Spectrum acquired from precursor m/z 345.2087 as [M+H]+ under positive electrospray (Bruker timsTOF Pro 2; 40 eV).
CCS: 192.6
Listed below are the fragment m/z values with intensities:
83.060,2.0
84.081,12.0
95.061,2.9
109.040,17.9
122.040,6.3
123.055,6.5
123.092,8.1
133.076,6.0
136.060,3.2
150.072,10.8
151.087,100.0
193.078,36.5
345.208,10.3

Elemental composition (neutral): C19H25FN4O
Assign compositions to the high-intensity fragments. 193.078 C10H10FN2O+; 151.087 C8H11N2O+; 150.072 C9H9FN+; 109.040 C5H5N2O+; 84.081 C5H10N+
What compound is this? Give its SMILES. C1CN(C(=O)c2c(C)n[nH]c2C(C)C)CCC1Nc1ccccc1F
